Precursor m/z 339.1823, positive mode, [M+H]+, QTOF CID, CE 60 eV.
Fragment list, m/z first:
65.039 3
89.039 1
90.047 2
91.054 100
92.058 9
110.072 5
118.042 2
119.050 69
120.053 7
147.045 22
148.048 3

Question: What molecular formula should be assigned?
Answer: C19H22N4O2
Question: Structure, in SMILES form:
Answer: Cc1ccc(NC2CCN(C(=O)c3ccc4c(c3)COC4)CC2)nn1
